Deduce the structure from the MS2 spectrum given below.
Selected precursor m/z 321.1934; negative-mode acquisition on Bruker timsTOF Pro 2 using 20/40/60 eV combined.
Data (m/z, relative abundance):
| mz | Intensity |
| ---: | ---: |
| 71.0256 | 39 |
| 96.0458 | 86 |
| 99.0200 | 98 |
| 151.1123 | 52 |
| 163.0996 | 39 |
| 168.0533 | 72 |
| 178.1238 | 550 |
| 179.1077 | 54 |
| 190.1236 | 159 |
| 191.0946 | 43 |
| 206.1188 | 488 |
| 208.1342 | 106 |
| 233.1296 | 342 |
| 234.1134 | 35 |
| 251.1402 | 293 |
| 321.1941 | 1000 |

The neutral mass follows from [M-H]- as 321.1934 + 1.0073 = 322.2007 Da.
The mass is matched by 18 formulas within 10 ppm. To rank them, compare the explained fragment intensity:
C16H26N4O3 +0.6 ppm, 100%
C9H23FN10O2 +5.4 ppm, 97%
C10H27N8O2P +3.8 ppm, 94%
C9H26N10OS -1.6 ppm, 86%
C12H22N10O +8.9 ppm, 80%
Fragment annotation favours C16H26N4O3, with a +0.6 ppm error and RDBE of 6.
Proposed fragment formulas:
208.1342 C12H18NO2-, loss of C4H7N3O
191.0946 C9H11N4O-, loss of C7H14O2
190.1236 C12H16NO-, loss of C4H9N3O2
179.1077 C11H15O2-, loss of C5H10N4O
178.1238 C11H16NO-, loss of C5H9N3O2
163.0996 C8H11N4-, loss of C8H14O3
151.1123 C10H15O-, loss of C6H10N4O2
96.0458 C5H6NO-, loss of C11H19N3O2
71.0256 C2H3N2O-, loss of C14H22N2O2
Fragmentation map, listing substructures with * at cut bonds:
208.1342 *CNC(=O)C1CC(O)(C2CCCCC2)C1
190.1236 *CNC(=O)C1CC(*)(C2CCCCC2)C1
179.1077 *C(=O)C1CC(O)(C2CCCCC2)C1
178.1238 *NC(=O)C1CC(*)(C2CCCCC2)C1
All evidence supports C16H26N4O3 with the connectivity CN(C)c1noc(CNC(=O)C2CC(O)(C3CCCCC3)C2)n1.
